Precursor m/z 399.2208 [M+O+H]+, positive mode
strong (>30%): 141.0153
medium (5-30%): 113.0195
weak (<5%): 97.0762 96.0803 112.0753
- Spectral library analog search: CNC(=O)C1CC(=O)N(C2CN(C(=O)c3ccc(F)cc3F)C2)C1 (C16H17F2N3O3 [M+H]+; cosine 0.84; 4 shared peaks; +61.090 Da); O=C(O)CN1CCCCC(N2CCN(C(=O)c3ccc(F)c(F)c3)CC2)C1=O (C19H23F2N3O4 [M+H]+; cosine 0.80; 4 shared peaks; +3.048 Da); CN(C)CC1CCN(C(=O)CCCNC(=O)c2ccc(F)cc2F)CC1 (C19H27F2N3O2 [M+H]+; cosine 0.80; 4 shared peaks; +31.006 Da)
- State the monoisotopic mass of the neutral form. 382.2180
- Formula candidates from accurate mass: C19H28F2N4O2 (+1.5 ppm), C19H37ClFO2P (-4.6 ppm), C17H30N6O2S (+9.2 ppm); 50 CHNOPSFCl formulas within 10 ppm
- Based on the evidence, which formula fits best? C19H28F2N4O2
- Peak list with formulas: 141.0153 C7H3F2O+; 113.0195 C6H3F2+; 112.0753 C6H10NO+; 97.0762 C5H9N2+; 96.0803 C6H10N+
- Putative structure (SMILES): CN(C)CCN1CCN(C(=O)CCCNC(=O)c2ccc(F)cc2F)CC1
- MS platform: Bruker timsTOF Pro 2
- Which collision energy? 60 eV
- Collision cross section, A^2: 191.6
